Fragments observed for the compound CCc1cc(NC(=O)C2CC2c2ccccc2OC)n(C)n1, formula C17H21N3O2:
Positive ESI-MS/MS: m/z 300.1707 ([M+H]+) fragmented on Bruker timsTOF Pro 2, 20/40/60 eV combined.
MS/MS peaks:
mz | int
--- | ---
91.0554 | 12
98.0721 | 7
111.0801 | 5
115.0553 | 10
126.1035 | 84
131.0500 | 14
132.0575 | 7
147.0812 | 10
152.0827 | 9
160.0528 | 26
175.0760 | 10
300.1714 | 100
CCS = 177.4
